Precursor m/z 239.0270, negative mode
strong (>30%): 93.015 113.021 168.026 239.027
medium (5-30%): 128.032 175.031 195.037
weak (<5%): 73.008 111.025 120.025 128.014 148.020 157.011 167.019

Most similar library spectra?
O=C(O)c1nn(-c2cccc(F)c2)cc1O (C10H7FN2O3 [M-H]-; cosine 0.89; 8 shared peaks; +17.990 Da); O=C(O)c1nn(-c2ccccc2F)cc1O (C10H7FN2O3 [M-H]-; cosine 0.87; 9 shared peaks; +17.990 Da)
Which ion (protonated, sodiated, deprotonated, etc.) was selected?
[M-H]-
Which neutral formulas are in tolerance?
C7H11Cl2FN4 (-0.8 ppm), C10H6F2N2O3 (-1.5 ppm), C6H13N2O4PS (+3.8 ppm); 12 CHNOPSFCl formulas within 5 ppm
Neutral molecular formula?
C10H6F2N2O3
What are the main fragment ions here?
195.037 C9H5F2N2O-; 113.021 C6H3F2-; 93.015 C6H2F-
Degree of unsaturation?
8
Canonical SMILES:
c1(-n2cc(O)c(C(=O)O)n2)ccc(F)cc1F
Instrument:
Orbitrap ID-X
CE:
merged NCE 20/30/60
